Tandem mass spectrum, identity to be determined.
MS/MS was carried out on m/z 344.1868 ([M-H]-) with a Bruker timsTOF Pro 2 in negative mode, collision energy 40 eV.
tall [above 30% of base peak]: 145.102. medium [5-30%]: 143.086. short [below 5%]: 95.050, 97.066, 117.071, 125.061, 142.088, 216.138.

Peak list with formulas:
216.138 C14H18NO-; 145.102 C11H13-; 143.086 C11H11-; 142.088 C7H12NO2-; 125.061 C7H9O2-
What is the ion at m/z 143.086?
C11H11-
How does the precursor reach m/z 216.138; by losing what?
C6H8O3
Molecular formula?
C20H27NO4
Functional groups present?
carboxylic acid, amide, benzene ring, piperidine
Propose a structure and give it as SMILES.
O=C(O)c1ccccc1CC1CCN(C(=O)CC2CCCCO2)CC1
